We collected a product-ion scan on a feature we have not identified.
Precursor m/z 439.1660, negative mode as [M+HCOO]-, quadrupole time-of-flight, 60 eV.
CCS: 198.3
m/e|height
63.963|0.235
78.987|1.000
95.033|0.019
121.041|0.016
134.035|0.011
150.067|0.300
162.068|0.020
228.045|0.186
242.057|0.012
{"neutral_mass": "394.1675", "precursor_ion": "C19H27N4O6S-", "fragments": "150.067 C7H8N3O-, 78.987 CH3O2S-, 63.963 O2S-", "formula": "C18H26N4O4S", "rdbe": "8", "groups": "amide; sulfonamide; pyrimidine", "smiles": "CS(=O)(=O)N1CCc2c(ncn(CC(=O)NCCC3=CCCCC3)c2=O)C1"}
